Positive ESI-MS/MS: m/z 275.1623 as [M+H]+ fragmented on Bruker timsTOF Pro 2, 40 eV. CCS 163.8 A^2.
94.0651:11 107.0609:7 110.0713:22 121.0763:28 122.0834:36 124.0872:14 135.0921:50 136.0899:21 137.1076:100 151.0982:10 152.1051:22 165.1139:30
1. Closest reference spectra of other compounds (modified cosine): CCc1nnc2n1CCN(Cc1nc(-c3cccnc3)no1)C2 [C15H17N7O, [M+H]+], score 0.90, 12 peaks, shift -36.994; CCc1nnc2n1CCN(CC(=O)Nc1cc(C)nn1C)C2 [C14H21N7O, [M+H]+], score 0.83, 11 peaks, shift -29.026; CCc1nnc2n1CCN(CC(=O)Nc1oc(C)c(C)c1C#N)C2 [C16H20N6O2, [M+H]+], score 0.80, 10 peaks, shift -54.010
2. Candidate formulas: C15H21F3O (+2.1 ppm), C13H18N6O (+3.0 ppm), C7H20F2N6O3 (-5.4 ppm); 14 CHNOPSFCl formulas within 10 ppm
3. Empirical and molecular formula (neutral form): C13H18N6O
4. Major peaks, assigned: 165.1139 C8H13N4+; 151.0982 C7H11N4+; 124.0872 C6H10N3+; 122.0834 C7H10N2+; 121.0763 C7H9N2+; 110.0713 C5H8N3+; 107.0609 C6H7N2+
5. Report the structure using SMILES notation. CCc1nnc2n1CCN(Cc1noc(C3CC3)n1)C2
